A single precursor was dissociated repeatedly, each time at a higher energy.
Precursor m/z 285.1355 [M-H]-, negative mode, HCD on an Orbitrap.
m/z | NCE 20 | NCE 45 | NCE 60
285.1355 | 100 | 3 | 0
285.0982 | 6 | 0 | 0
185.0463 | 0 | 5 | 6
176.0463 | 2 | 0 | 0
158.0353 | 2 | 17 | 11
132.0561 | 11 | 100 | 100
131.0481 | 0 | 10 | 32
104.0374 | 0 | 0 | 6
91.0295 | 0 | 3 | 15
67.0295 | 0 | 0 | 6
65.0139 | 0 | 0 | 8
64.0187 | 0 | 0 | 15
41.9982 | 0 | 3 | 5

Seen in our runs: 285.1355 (C15H17N4O2-) tops the low-energy scan, 132.0561 (C7H6N3-) tops the high-energy scan.
Q: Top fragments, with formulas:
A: 158.0353 C8H4N3O-; 132.0561 C7H6N3-; 131.0481 C7H5N3-; 64.0187 C4H2N-
Q: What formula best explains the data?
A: C15H18N4O2
Q: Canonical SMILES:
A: c1(C(=O)NC23CC2COC3(C)C)cnn2ccc(N)cc12
Q: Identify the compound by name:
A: 5-amino-N-{2,2-dimethyl-3-oxabicyclo[3.1.0]hexan-1-yl}pyrazolo[1,5-a]pyridine-3-carboxamide
